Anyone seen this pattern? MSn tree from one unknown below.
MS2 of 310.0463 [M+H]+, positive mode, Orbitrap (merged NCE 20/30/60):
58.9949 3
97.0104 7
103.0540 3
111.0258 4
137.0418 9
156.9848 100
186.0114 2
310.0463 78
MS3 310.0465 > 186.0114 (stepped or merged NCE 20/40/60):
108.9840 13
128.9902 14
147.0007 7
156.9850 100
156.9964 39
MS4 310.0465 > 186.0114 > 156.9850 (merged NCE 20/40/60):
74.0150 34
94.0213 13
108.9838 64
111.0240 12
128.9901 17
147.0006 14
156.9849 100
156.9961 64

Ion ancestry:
C15H14ClFNOS+ -(C7H8S)-> C8H6ClFNO+ -(CH3N)-> C7H3ClFO+
1. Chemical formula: C15H13ClFNOS
2. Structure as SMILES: O=C(c1ccc(F)cc1Cl)N1CCC(c2cccs2)C1
